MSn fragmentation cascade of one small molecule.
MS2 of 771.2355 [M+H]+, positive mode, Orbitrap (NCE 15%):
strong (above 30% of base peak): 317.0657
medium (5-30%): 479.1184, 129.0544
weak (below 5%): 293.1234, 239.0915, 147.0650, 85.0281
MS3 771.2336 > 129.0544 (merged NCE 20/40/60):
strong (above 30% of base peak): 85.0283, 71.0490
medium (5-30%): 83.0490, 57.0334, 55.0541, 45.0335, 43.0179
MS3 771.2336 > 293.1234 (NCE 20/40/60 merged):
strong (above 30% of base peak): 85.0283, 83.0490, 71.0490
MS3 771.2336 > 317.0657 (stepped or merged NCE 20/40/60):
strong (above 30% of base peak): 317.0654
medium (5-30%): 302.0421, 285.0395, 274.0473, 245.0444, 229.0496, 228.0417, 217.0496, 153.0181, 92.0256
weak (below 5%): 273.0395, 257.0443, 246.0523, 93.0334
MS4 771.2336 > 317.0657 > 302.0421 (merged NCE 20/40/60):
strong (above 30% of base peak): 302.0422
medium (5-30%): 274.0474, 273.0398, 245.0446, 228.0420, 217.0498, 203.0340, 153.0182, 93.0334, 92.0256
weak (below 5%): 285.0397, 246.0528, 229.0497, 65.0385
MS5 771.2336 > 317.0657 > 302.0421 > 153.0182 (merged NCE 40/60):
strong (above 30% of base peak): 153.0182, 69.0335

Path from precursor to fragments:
C34H43O20+ -(C28H34O17)-> C6H9O3+
C34H43O20+ -(C22H22O12)-> C12H21O8+
C34H43O20+ -(C18H30O13)-> C16H13O7+ -(CH3)-> C15H10O7+ -(C8H5O3)-> C7H5O4+
1. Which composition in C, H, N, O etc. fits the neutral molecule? C34H42O20
2. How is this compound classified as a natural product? Shikimates and Phenylpropanoids / Flavonoids / Flavonols
3. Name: Typhaneoside
4. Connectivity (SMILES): c1(O)cc(O)cc2oc(-c3ccc(O)c(OC)c3)c(OC3OC(COC4OC(C)C(O)C(O)C4O)C(O)C(O)C3OC3OC(C)C(O)C(O)C3O)c(=O)c12
5. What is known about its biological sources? Calendula officinalis
